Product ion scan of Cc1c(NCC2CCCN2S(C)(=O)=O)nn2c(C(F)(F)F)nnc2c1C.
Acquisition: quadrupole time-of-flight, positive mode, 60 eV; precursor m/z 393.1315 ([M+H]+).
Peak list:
peak_mz: 70.0661 | i: 19
peak_mz: 84.0815 | i: 12
peak_mz: 107.0607 | i: 6
peak_mz: 147.0680 | i: 6
peak_mz: 169.0578 | i: 36
peak_mz: 170.0552 | i: 7
peak_mz: 176.0437 | i: 7
peak_mz: 190.0588 | i: 9
peak_mz: 195.0485 | i: 5
peak_mz: 197.0640 | i: 62
peak_mz: 212.0747 | i: 5
peak_mz: 215.0545 | i: 15
peak_mz: 216.0640 | i: 12
peak_mz: 217.0702 | i: 100
peak_mz: 224.0751 | i: 10
peak_mz: 231.0732 | i: 5
peak_mz: 232.0812 | i: 21
peak_mz: 242.0657 | i: 7
peak_mz: 244.0809 | i: 28
peak_mz: 258.0969 | i: 4
